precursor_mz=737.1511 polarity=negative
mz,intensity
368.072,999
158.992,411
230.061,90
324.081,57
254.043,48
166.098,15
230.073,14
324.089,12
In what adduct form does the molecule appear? [2M-H]-. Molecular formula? C15H16FN3O5S. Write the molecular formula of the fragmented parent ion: C30H31F2N6O10S2-. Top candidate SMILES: Cc1c(NS(=O)(=O)c2cc(F)cc(C(=O)O)c2)cnn1C1CCOC1. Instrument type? Bruker timsTOF Pro 2. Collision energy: stepped 20/40/60 eV. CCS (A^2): 252.0.
